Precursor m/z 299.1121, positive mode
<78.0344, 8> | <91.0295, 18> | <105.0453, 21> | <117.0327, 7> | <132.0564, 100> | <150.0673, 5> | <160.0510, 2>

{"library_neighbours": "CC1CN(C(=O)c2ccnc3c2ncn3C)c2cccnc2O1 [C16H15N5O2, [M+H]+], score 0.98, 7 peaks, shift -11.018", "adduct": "[M+H]+", "formula": "C13H13F3N4O", "smiles": "CN(C(=O)c1ccnc2c1ncn2C)C1(C(F)(F)F)CC1", "name": "N,3-dimethyl-N-[1-(trifluoromethyl)cyclopropyl]-3H-imidazo[4,5-b]pyridine-7-carboxamide", "instrument": "Bruker timsTOF Pro 2", "collision_energy": "60 eV", "ccs": "160.0"}
